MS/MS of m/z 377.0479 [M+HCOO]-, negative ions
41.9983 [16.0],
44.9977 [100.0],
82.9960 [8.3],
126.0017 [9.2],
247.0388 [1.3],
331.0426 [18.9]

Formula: C15H13ClN4OS
Fragments: 331.0426 C15H12ClN4OS-, 126.0017 C5H4NOS-, 82.9960 C4H3S-, 41.9983 CNO-
Rdbe: 11
Smiles: O=C(NCc1cn(Cc2ccccc2Cl)nn1)c1cccs1
Instrument: Orbitrap ID-X, MSn scans merged into one pseudo-MS2
Collision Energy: NCE 15/20/40/60 merged
